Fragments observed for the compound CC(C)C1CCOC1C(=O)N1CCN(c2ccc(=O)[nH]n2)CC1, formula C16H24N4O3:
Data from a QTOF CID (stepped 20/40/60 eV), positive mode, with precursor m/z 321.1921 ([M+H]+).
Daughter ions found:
321.193 1000 = C16H25N4O3+
181.109 728 = C8H13N4O+
113.096 541 = C7H13O+
83.086 292 = C6H11+
95.086 156 = C7H11+
138.066 88 = C6H8N3O+
69.070 37 = C5H9+
67.055 24 = C5H7+
164.083 23 = C8H10N3O+
80.013 21 = C4H2NO+
136.088 20 = C7H10N3+
Collision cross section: 172.9
